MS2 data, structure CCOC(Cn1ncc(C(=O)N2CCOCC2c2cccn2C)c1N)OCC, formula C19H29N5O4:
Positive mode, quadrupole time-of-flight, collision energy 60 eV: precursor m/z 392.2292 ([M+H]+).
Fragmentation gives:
#m/z,relative abundance
68.0141,0.09
95.0247,0.26
106.0407,0.23
107.0245,0.08
122.0354,0.05
123.0433,0.03
124.0516,0.04
133.0518,0.05
134.0356,1.00
135.0199,0.06
151.0626,0.04
152.0465,0.15
165.0782,0.05
177.0778,0.12
179.0934,0.03
180.0777,0.44
Ion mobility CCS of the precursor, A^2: 195.5
